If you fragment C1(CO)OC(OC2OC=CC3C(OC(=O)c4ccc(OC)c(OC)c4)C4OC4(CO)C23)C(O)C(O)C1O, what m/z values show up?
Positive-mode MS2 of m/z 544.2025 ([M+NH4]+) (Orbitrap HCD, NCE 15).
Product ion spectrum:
peak_mz & Int. [%] & ion \\
121.0284 & 2 & C7H5O2+ \\
137.0600 & 2 & C8H9O2+ \\
165.0548 & 70 & C9H9O3+ \\
183.0655 & 100 & C9H11O4+ \\
329.1023 & 3 & C18H17O6+ \\
347.1128 & 6 & C18H19O7+ \\
365.1231 & 8 & C18H21O8+ \\
466.1472 & 13 & C22H26O11+ \\
